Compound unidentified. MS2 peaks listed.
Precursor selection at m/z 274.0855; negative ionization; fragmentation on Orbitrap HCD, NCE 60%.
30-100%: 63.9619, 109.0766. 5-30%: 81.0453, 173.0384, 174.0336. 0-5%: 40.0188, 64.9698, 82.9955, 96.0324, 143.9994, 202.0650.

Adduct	[M-H]-
Formula	C10H17N3O4S
Smiles	CCn1cc(S(=O)(=O)N(C)C(C)C(=O)O)nc1C
